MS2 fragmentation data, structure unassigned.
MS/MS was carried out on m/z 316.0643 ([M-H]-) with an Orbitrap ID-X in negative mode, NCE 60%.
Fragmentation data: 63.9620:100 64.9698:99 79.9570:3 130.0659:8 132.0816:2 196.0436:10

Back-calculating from [M-H]-, 316.0643 + 1.0073 yields a neutral mass of 317.0716 Da.
Accurate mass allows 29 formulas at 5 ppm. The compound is C16H15NO4S (-1.9 ppm, 10 rings plus double bonds).
Assigned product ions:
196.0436 C9H10NO2S-, loss of C7H4O2
130.0659 C9H8N-, loss of C7H6O4S
64.9698 HO2S-, loss of C16H13NO2
63.9620 O2S-, loss of C16H14NO2
Fragment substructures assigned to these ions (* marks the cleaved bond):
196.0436 *S(=O)(=O)N1CCc2ccccc2C1
130.0659 *N1CCc2ccccc2C1
We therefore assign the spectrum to O=C(O)c1cccc(S(=O)(=O)N2CCc3ccccc3C2)c1, a compound of formula C16H15NO4S.
Which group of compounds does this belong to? Tetrahydroisoquinolines
